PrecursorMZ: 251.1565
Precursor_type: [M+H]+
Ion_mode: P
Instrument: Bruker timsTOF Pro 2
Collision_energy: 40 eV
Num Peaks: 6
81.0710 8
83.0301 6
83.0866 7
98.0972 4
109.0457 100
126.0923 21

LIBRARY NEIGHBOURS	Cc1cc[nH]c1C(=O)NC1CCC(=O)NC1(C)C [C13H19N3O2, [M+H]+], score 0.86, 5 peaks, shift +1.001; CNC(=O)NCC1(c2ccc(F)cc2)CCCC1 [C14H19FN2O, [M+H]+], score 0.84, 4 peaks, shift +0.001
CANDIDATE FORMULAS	C16H23Cl (+1.6 ppm), C13H24ClFO (-3.0 ppm), C14H19FN2O (+4.3 ppm), C17H18N2 (+8.9 ppm), C11H23FN2OS (-9.2 ppm); 8 CHNOPSFCl formulas within 10 ppm
FORMULA	C14H19FN2O
FRAGMENTS	126.0923 C7H12NO+; 109.0457 C7H6F+; 98.0972 C6H12N+; 83.0866 C6H11+; 81.0710 C6H9+
DIAGNOSTIC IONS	109.0457 = fluorobenzyl
SMILES	c1cc(F)cc(CNC(=O)C2CCCC(N)C2)c1
